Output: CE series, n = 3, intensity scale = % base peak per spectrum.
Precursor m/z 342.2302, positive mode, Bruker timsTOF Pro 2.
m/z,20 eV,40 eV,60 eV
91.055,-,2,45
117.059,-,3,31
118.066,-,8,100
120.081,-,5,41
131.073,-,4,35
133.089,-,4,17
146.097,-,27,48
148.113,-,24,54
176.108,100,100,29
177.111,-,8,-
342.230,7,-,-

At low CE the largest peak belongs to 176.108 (C11H14NO+); by high CE, 118.066 (C8H8N+) is largest.
adduct: [M+H]+
formula: C19H27N5O
smiles: C1CN(c2ccccc2CNC2CCc3nc(CC)nn3C2)CCO1
